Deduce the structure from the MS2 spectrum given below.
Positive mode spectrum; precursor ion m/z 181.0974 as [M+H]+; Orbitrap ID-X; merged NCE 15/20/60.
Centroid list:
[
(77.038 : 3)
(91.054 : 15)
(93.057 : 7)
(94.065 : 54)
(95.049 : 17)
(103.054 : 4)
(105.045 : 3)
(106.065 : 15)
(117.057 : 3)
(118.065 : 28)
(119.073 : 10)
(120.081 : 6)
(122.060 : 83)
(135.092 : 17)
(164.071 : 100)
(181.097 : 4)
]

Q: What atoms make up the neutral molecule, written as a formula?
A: C9H12N2O2
Q: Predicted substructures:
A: carboxylic acid, primary amine, aniline nitrogen, benzene ring
Q: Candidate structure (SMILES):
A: Nc1ccc(CC(N)C(=O)O)cc1
Q: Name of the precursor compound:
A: 4-Amino-L-Phenylalanine
Q: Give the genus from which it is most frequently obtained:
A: Vigna
